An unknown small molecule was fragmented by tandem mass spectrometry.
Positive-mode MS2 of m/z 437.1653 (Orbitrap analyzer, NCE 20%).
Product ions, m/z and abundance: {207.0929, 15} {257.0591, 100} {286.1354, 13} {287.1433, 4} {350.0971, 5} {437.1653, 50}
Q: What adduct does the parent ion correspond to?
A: [M+H]+
Q: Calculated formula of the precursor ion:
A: C20H26FN4O4S+
Q: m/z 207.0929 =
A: C11H12FN2O+
Q: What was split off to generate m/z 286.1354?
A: C4H9NO3S
Q: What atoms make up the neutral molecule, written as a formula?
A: C20H25FN4O4S
Q: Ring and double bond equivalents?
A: 10
Q: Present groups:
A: amide; aniline nitrogen; sulfonamide; benzene ring; piperazine; morpholine; aryl fluoride
Q: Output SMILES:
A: Cn1cc(S(=O)(=O)N2CCOCC2)cc1C(=O)N1CCN(c2ccc(F)cc2)CC1
Q: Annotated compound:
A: 4-({5-[4-(4-FLUOROPHENYL)PIPERAZINE-1-CARBONYL]-1-METHYL-1H-PYRROL-3-YL}SULFONYL)MORPHOLINE
